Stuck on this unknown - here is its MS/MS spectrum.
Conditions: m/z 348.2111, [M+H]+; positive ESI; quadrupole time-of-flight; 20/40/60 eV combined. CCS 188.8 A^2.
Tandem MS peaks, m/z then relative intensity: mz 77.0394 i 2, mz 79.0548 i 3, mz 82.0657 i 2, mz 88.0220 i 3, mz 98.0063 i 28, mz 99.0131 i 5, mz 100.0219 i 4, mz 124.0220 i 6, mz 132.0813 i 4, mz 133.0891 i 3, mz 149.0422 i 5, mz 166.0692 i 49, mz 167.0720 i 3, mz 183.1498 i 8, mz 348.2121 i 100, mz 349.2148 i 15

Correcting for [M+H]+, the parent compound comes out at 348.2111 - 1.0073 = 347.2038 Da.
Even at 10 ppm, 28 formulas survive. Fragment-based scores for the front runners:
C16H30FN3O2S -1.3 ppm, 76%
C19H29N3OS +2.0 ppm, 82%
C12H26FN9S +6.4 ppm, 76%
Fragment-based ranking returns C19H29N3OS; error = +2.0 ppm, RDBE = 7.
Taking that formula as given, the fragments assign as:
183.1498 C10H19N2O+, loss of C9H11NS
166.0692 C9H12NS+, loss of C10H18N2O
149.0422 C9H9S+, loss of C10H21N3O
132.0813 C9H10N+, loss of C10H20N2OS
124.0220 C6H6NS+, loss of C13H24N2O
100.0219 C4H6NS+, loss of C15H24N2O
98.0063 C4H4NS+, loss of C15H26N2O
So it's C1CC(N2CCCCC2=O)CCN1Cc1cnc(C2CCCC2)s1, which fits C19H29N3OS.
